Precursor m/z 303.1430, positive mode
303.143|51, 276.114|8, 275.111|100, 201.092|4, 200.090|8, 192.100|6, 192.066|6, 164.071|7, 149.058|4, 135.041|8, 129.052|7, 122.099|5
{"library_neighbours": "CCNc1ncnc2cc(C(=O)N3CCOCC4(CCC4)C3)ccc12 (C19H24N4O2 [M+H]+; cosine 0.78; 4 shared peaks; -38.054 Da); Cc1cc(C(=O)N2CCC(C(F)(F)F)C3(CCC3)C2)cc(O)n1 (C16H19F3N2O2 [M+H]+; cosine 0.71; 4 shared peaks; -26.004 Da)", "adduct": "[M+H]+", "neutral_mass": "302.1354", "candidate_formulas": "C8H23FN6OS2 (-0.5 ppm), C13H17F3N4O (+0.9 ppm), C9H19N8O2P (-3.8 ppm); 34 CHNOPSFCl formulas within 10 ppm", "formula": "C13H17F3N4O", "precursor_ion": "C13H18F3N4O+", "groups": "amide; piperidine; trifluoromethyl", "smiles": "Cn1nncc1C(=O)N1CCC(C(F)(F)F)C2(CCC2)C1", "instrument": "Bruker timsTOF Pro 2", "collision_energy": "40 eV", "ccs": "191.6"}
